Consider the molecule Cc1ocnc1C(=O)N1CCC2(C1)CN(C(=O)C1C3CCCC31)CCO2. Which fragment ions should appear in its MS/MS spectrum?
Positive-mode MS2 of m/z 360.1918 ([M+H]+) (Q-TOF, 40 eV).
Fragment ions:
S (>30%): 110.024 [C5H4NO2+], 109.065 [C7H9O+], 191.082 [C10H11N2O2+], 81.070 [C6H9+]
M (5-30%): 179.082 [C9H11N2O2+], 79.054 [C6H7+], 252.134 [C12H18N3O3+], 152.108 [C9H14NO+]
